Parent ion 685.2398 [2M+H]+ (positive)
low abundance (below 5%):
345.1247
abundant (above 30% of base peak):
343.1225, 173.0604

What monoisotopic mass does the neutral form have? 342.1150. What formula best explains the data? C17H18N4O2S. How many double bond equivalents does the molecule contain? 11. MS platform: Bruker timsTOF Pro 2. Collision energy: 40 eV. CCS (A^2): 256.6.
